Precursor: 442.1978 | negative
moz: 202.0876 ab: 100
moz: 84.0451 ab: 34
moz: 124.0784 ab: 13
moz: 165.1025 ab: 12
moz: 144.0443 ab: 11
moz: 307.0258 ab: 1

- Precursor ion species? [M+HCOO]-
- Formulas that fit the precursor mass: C14H28F5N3O4 (-1.0 ppm), C22H27N3O4 (-1.4 ppm), C14H29ClFN7O3 (-2.1 ppm), C20H32FN3S2 (-6.5 ppm), C17H33ClFN3O2S (+7.5 ppm); 70 CHNOPSFCl formulas within 10 ppm
- Give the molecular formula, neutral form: C22H27N3O4
- How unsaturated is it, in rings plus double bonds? 11
- Elucidated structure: CCCCN1C(=O)c2ccc(C(=O)N3CCC(NC(=O)C4CC4)CC3)cc2C1=O
- Putative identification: N-[1-(2-butyl-1,3-dioxo-2,3-dihydro-1H-isoindole-5-carbonyl)piperidin-4-yl]cyclopropanecarboxamide
- Which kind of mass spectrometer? Bruker timsTOF Pro 2
- Which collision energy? 60 eV
- CCS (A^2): 220.6
